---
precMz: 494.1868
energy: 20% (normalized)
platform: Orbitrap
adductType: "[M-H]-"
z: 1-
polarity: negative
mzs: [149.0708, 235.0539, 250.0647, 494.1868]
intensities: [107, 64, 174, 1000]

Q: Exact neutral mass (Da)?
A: 495.1940
Q: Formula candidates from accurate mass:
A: C25H29N5O4S (+0.1 ppm), C22H33ClF3N3O2S (+1.3 ppm), C16H37N3O10S2 (+4.1 ppm); 144 CHNOPSFCl formulas within 5 ppm
Q: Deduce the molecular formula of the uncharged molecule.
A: C25H29N5O4S
Q: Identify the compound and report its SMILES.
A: CC(=O)Nc1ccc(NC(=O)C2CCN(S(=O)(=O)c3c(C)nn(-c4ccccc4)c3C)CC2)cc1
Q: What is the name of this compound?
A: 1-[(3,5-DIMETHYL-1-PHENYL-1H-PYRAZOL-4-YL)SULFONYL]-N-(4-ACETAMIDOPHENYL)PIPERIDINE-4-CARBOXAMIDE
